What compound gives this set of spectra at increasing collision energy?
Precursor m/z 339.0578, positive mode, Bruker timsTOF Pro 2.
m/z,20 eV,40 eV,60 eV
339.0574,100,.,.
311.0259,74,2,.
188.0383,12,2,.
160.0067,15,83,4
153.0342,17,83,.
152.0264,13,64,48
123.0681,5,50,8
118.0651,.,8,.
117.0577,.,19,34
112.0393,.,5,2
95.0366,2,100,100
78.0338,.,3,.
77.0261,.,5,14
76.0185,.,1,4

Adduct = [M+H]+
Fragments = 311.0259 C13H12ClN2O3S+, 188.0383 C7H10NO3S+, 160.0067 C5H6NO3S+, 152.0264 C8H7ClN+, 117.0577 C8H7N+, 77.0261 C5H3N+
Formula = C15H15ClN2O3S
Smiles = CCOc1ccc(S(=O)(=O)N2CCc3ccc(Cl)cc32)cn1
